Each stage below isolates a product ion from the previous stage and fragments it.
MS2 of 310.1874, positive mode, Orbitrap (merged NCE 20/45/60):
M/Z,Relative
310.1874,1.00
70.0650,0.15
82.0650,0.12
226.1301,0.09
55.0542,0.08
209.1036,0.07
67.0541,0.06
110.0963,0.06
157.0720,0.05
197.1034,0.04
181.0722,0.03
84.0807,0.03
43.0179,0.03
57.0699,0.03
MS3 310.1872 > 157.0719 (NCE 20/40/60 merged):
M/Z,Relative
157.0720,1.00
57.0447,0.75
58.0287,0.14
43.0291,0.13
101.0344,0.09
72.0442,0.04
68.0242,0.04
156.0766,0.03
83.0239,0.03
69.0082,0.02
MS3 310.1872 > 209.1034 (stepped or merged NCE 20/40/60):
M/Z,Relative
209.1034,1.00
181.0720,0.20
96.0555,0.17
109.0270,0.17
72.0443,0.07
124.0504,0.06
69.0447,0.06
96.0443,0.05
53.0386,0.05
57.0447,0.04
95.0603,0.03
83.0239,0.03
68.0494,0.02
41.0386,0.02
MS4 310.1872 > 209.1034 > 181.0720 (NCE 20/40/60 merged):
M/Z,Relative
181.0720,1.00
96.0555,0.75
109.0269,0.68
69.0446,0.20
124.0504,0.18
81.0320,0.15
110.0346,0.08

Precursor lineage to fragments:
C14H24N5O3+ -(C9H15NO)-> C5H9N4O2+
C14H24N5O3+ -(C5H11NO)-> C9H13N4O2+ -(C2H4)-> C7H9N4O2+
Q: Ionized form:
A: [M+H]+
Q: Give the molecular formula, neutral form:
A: C14H23N5O3
Q: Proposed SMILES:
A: COc1nc(NC2CCN(C3CCOCC3)C2)nc(OC)n1
